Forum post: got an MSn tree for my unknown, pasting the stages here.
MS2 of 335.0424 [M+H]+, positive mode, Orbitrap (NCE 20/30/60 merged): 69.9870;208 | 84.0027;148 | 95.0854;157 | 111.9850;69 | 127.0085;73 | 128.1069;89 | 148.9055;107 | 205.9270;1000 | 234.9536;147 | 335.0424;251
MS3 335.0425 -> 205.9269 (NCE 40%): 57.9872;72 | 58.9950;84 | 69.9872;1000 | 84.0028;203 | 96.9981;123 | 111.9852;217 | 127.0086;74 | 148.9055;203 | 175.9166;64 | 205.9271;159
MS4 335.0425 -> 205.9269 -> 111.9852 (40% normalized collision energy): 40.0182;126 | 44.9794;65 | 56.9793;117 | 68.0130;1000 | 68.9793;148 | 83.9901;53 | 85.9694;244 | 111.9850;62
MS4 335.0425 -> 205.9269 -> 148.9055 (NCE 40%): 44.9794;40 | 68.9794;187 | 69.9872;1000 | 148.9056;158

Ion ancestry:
C12H20BrN2O2S+ -(C7H15NO)-> C5H5BrNOS+ -(CH3Br)-> C4H2NOS+
C12H20BrN2O2S+ -(C7H15NO)-> C5H5BrNOS+ -(C2H3NO)-> C3H2BrS+
formula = C12H19BrN2O2S
smiles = COc1nsc(CNCC(CO)CC2CC2)c1Br
